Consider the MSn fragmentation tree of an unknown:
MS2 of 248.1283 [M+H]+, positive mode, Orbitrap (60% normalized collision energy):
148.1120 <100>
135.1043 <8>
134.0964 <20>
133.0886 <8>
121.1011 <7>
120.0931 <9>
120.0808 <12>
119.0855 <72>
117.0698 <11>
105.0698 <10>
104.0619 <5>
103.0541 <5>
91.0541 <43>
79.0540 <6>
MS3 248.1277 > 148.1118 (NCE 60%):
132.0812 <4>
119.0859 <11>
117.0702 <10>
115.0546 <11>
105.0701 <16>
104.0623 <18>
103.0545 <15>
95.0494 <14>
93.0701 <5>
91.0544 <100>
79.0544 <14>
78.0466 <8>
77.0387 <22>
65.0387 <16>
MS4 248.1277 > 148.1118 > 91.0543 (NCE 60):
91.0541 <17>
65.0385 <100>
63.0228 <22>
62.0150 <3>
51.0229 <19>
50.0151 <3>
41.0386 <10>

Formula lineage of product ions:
C14H18NO3+ -(C4H4O3)-> C10H14N+ -(C3H7N)-> C7H7+
formula	C14H17NO3
smiles	Cc1cc(C)c(N2CC(C(=O)O)CC2=O)c(C)c1
